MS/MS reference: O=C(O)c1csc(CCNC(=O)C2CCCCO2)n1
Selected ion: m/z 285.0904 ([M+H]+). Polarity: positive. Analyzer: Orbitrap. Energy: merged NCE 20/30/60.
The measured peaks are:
strong (>30%): 156.0111
medium (5-30%): 67.0540 85.0645 130.0859 173.0378 285.0906
weak (<5%): 57.0697 183.0221
